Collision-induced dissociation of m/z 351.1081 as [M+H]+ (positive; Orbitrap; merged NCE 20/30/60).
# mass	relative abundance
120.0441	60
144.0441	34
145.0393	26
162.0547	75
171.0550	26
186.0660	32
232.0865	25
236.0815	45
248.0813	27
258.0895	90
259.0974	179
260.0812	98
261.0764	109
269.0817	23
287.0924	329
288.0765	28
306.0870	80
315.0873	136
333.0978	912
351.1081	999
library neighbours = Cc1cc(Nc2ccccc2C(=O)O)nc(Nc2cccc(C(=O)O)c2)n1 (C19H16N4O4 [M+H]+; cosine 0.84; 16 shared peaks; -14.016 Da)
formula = C18H14N4O4
fragments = 333.0978 C18H13N4O3+; 315.0873 C18H11N4O2+; 287.0924 C17H11N4O+; 259.0974 C16H11N4+; 186.0660 C10H8N3O+; 120.0441 C7H6NO+
neutral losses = H2O (water) to 333.0978, H4O2 (two waters) to 315.0873
class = Benzene and substituted derivatives / Benzoic acids and derivatives
smiles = n1c(Nc2ccccc2C(=O)O)ccnc1Nc1cccc(C(=O)O)c1
name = Bisanilinopyrimidine, 3q
